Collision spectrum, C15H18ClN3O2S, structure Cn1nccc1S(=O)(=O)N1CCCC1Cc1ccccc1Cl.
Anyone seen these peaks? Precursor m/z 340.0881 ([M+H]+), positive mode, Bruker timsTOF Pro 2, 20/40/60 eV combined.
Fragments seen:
{"peaks": [[81.0449, 9, "C4H5N2+"], [82.0524, 11, "C4H6N2+"], [83.0603, 29, "C4H7N2+"], [125.0157, 41, "C7H6Cl+"], [145.0071, 26, "C4H5N2O2S+"], [174.0337, 17], [340.0890, 100, "C15H19ClN3O2S+"]]}
